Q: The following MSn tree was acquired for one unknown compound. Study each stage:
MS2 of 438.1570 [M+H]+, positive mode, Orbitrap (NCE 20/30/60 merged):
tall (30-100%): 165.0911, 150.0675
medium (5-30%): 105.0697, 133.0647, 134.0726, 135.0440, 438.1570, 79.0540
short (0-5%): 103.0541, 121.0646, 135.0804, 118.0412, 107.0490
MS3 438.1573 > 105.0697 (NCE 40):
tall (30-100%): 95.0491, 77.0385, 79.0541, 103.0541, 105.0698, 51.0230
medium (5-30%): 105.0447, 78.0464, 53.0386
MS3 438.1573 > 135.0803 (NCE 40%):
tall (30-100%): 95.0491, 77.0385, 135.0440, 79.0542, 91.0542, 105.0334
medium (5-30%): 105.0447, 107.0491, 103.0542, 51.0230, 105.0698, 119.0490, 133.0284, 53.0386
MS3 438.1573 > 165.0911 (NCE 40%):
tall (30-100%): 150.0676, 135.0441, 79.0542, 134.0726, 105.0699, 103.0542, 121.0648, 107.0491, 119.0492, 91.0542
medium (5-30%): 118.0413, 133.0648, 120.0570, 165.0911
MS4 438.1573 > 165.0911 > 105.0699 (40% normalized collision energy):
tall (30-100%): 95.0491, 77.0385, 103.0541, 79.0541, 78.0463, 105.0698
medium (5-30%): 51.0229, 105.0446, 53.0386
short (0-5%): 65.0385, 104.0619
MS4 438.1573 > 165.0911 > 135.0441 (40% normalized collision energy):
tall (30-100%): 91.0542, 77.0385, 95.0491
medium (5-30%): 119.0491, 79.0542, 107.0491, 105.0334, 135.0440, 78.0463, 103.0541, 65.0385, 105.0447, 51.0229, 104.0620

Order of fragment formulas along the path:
C22H21FN5O4+ -(C14H12FN5O4)-> C8H9+
C22H21FN5O4+ -(C13H10FN5O3)-> C9H11O+
C22H21FN5O4+ -(C12H8FN5O2)-> C10H13O2+ -(C2H4O2)-> C8H9+
C22H21FN5O4+ -(C12H8FN5O2)-> C10H13O2+ -(C2H6)-> C8H7O2+
1. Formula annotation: C22H20FN5O4
2. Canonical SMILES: c1cc(F)cc(-n2c(=O)[nH]c3nc(NCCc4ccc(OC)c(OC)c4)ncc3c2=O)c1
